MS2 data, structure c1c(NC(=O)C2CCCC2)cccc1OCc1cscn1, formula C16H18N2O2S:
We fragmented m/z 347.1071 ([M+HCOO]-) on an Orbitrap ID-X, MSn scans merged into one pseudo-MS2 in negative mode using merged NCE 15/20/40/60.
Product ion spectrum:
41.9984 26 CNO-
44.9977 71
108.0455 4 C6H6NO-
134.0247 100 C7H4NO2-
203.0951 28 C12H13NO2-
204.1029 12 C12H14NO2-
301.1015 58 C16H17N2O2S-
